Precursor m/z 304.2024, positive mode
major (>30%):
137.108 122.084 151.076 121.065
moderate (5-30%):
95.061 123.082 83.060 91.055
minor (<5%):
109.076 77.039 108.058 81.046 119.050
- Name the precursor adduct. [M+H]+
- Molecular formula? C17H25N3O2
- Which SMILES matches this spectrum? c1cc(OC)cc(CNCc2c[nH]nc2C(C)(C)C)c1OC
- MS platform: Bruker timsTOF Pro 2
- Energy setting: 40 eV
- CCS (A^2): 177.1
